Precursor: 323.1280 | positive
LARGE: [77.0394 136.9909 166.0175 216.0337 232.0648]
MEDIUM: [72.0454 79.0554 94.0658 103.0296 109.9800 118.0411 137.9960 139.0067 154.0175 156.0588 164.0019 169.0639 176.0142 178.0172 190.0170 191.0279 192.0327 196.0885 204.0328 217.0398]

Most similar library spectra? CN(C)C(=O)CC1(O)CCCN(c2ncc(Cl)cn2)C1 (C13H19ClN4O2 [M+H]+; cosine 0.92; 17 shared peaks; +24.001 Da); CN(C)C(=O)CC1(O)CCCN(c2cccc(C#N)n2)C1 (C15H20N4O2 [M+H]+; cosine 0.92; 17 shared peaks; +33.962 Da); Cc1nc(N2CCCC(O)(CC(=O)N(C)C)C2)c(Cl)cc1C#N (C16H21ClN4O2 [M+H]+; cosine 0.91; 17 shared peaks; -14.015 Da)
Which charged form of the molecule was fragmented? [M+H]+
Monoisotopic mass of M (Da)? 322.1197
Which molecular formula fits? C15H19ClN4O2
Which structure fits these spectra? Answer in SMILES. CN(C)C(=O)CC1(O)CCCN(c2ncc(C#N)cc2Cl)C1
Instrument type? Bruker timsTOF Pro 2
Which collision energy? 60 eV
CCS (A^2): 172.6
